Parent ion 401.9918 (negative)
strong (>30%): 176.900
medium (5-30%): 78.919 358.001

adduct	[M-H]-
formula	C17H14BrN3O2S
fragments	358.001 C16H13BrN3S-, 176.900 C2BrN3S-, 78.919 Br-
smiles	O=C(O)CSc1nnc(Br)n1-c1ccc(C2CC2)c2ccccc12
name	Lesinurad
instrument	Orbitrap ID-X
collision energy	NCE 20%
